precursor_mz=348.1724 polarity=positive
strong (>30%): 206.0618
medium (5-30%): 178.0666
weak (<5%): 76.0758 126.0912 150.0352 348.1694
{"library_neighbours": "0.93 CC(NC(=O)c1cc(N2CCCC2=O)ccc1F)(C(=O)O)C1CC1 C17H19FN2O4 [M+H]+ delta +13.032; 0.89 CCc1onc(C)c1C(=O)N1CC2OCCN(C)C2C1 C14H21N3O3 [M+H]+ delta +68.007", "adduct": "[M+H]+", "neutral_mass": "347.1645", "candidate_formulas": "C13H25F4N3OS (-0.9 ppm), C9H24F2N7O3P (+1.4 ppm), C18H22FN3O3 (+1.7 ppm), C10H26FN5O5S (+3.6 ppm), C13H22F5N3O2 (+5.5 ppm); 52 CHNOPSFCl formulas within 10 ppm", "formula": "C18H22FN3O3", "smiles": "C12CN(C(=O)c3cc(N4CCCC4=O)ccc3F)CC1OCCN2C", "instrument": "Bruker timsTOF Pro 2", "collision_energy": "40 eV", "ccs": "175.2"}
